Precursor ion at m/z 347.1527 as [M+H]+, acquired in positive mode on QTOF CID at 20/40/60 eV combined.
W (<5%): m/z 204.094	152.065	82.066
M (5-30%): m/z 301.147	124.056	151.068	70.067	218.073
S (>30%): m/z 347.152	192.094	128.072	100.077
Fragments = 192.094 C10H11FN3+, 128.072 C6H10NO2+, 100.077 C5H10NO+
Diagnostic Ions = 70.067 = pyrrolinium (proline/pyrrolidine immonium)
Formula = C17H19FN4O3
Rdbe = 10
Smiles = Cc1cc(NC(=O)CN2CCCC2C(=O)O)n(-c2ccc(F)cc2)n1
